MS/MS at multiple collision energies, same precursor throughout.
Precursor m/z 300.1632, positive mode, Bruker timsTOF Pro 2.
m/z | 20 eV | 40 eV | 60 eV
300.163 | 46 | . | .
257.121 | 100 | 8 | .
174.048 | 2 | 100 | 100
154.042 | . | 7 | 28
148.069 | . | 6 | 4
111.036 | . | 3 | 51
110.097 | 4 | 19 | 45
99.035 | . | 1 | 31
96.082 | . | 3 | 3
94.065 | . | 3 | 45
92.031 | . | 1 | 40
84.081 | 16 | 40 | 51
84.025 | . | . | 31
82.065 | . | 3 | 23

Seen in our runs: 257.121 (C11H15F2N4O+) tops the low-energy scan, 174.048 (C6H6F2N3O+) tops the high-energy scan.
adduct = [M+H]+
fragments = 257.121 C11H15F2N4O+; 174.048 C6H6F2N3O+; 154.042 C6H5FN3O+; 110.097 C7H12N+; 94.065 C6H8N+; 84.081 C5H10N+; 82.065 C5H8N+
formula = C13H19F2N5O
smiles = CN1CC=C(CNC(=O)Nc2cnn(CC(F)F)c2)CC1
